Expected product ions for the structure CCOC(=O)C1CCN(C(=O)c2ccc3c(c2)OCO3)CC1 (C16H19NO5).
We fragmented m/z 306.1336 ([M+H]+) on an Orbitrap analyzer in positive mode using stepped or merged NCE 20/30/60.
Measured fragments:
149.0229/100, 306.1336/12, 121.0280/6, 65.0383/6, 139.0387/4
